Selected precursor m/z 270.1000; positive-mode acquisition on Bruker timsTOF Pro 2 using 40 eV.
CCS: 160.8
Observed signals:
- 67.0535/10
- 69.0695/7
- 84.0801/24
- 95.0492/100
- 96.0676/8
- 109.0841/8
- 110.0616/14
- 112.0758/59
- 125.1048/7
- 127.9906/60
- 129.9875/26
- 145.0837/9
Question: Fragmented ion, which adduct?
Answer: [M+H]+
Question: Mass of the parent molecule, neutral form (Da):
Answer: 269.0931
Question: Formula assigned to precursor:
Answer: C12H17ClN3O2+
Question: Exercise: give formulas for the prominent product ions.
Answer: 127.9906 C5H3ClNO+; 112.0758 C6H10NO+; 95.0492 C6H7O+
Question: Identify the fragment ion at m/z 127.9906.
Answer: C5H3ClNO+
Question: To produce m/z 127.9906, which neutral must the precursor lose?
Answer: C7H14N2O
Question: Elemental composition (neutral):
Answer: C12H16ClN3O2
Question: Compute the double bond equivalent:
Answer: 6
Question: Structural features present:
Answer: amide; aryl chloride
Question: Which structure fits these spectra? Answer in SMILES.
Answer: CNC(=O)C1CCCC1NC(=O)c1cc(Cl)c[nH]1
Question: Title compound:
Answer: 4-chloro-N-[2-(methylcarbamoyl)cyclopentyl]-1H-pyrrole-2-carboxamide
